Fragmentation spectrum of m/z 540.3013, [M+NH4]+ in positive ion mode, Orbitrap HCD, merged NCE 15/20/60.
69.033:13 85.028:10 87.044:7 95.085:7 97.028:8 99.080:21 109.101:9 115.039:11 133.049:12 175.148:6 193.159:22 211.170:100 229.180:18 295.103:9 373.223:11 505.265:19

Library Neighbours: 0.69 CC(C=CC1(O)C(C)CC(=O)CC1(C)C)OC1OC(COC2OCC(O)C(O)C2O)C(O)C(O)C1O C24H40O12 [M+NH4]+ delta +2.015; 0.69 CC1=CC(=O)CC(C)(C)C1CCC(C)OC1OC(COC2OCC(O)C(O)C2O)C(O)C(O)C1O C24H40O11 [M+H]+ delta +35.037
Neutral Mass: 522.2676
Formula: C24H42O12
Fragments: 505.265 C24H41O11+; 229.180 C13H25O3+; 211.170 C13H23O2+; 193.159 C13H21O+; 99.080 C6H11O+
Rdbe: 4
Class: Carbohydrates and carbohydrate conjugates
Smiles: CC1CCC2(O1)C(C)(C)CC(OC1OC(COC3OCC(O)(CO)C3O)C(O)C(O)C1O)CC2(C)O
